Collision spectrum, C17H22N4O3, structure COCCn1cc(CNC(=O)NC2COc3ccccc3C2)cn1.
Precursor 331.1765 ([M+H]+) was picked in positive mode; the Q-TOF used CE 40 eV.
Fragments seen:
81.045;28 C4H5N2+ | 95.061;38 C5H7N2+ | 107.061;10 C6H7N2+ | 127.087;54 C6H11N2O+ | 133.065;6 C9H9O+ | 139.087;100 C7H11N2O+ | 150.067;8 C7H8N3O+ | 182.093;7 C8H12N3O2+
